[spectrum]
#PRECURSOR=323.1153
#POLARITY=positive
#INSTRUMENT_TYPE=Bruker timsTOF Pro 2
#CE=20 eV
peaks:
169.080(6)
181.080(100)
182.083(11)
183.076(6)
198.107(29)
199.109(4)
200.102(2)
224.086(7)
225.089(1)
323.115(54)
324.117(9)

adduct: [M+H]+
formula: C12H17F3N4OS
fragments: 224.086 C10H14N3OS+, 169.080 C8H13N2S+
smiles: O=C(NCCc1csc(N2CCCC2)n1)NCC(F)(F)F
